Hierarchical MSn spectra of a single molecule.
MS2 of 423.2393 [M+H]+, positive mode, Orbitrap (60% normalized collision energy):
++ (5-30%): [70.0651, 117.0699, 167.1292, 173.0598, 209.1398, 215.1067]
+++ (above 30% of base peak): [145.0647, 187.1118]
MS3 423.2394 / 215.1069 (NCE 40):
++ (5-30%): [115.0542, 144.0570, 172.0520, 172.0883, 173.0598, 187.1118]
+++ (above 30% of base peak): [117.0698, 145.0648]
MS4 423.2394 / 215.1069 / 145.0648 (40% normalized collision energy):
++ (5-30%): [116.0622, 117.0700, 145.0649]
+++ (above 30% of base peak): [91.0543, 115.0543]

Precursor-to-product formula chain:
C24H31N4O3+, minus C10H16N4O gives C14H15O2+, minus C4H6O gives C10H9O+
Molecular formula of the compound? C24H30N4O3. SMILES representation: CC(=O)Nc1cn[nH]c1C1CCCN(C(=O)Cc2coc3cc(C)c(C(C)C)cc23)C1.
